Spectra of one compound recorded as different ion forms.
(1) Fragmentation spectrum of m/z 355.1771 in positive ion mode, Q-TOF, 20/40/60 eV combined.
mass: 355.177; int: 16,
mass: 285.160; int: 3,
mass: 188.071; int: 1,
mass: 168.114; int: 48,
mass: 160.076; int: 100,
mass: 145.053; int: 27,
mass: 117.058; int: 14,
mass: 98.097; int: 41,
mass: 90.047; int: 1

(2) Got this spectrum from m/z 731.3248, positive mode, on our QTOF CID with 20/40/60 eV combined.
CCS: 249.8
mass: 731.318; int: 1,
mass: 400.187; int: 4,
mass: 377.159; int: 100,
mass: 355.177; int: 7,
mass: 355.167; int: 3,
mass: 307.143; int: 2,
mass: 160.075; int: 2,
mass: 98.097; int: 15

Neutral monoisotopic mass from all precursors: 354.1698 from 355.1771 as [M+H]+, 354.1678 from 731.3248 as [2M+Na]+.
{"formula": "C19H22N4O3", "fragments": "from the [2M+Na]+ precursor, 377.159 C19H22N4NaO3+, 98.097 C6H12N+", "smiles": "COc1ccc2[nH]cc(CC(=O)N3CCCCCC3c3ncon3)c2c1"}
